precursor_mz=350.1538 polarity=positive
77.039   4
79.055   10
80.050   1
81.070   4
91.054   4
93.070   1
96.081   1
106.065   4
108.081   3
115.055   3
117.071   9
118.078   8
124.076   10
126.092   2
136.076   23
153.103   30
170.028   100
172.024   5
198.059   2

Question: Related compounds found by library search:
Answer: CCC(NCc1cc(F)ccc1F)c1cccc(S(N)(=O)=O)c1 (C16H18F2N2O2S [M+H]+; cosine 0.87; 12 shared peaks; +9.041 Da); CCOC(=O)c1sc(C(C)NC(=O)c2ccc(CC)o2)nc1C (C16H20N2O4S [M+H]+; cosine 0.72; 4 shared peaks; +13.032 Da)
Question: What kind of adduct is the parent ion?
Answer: [M+H]+
Question: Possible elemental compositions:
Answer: C17H23N3O3S (+1.5 ppm), C16H28ClNO3S (-3.8 ppm), C10H24FN3O9 (-9.0 ppm), C13H19N9OS (+9.2 ppm); 61 CHNOPSFCl formulas within 10 ppm
Question: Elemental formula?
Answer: C17H23N3O3S
Question: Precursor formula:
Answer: C17H24N3O3S+
Question: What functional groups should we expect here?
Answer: secondary amine, sulfonamide, benzene ring
Question: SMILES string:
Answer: CCC(NCc1noc2c1CCCC2)c1cccc(S(N)(=O)=O)c1
Question: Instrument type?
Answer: Bruker timsTOF Pro 2
Question: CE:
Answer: 40 eV
Question: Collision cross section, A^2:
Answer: 185.5
